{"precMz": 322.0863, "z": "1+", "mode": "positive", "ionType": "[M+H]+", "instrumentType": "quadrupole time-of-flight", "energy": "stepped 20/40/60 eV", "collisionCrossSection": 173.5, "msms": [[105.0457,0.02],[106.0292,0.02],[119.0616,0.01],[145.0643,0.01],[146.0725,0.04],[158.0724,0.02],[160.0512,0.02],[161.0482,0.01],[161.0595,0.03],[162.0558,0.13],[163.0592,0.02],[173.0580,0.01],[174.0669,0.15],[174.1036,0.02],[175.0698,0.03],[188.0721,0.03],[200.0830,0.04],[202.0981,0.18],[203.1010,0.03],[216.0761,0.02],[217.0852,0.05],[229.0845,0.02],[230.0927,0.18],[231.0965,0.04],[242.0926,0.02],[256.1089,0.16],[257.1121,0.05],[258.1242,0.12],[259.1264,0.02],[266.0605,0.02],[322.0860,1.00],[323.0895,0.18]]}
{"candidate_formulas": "C14H15N3O4S (+2.2 ppm), C19H12FNO3 (-3.4 ppm), C8H17F2N3O6S (-4.9 ppm), C10H15N3O9 (-5.6 ppm); 72 CHNOPSFCl formulas within 10 ppm", "formula": "C14H15N3O4S", "precursor_ion": "C14H16N3O4S+", "smiles": "C1CS(=O)(=O)CCc2nnc(-c3ccc4c(c3)OCCO4)n21"}
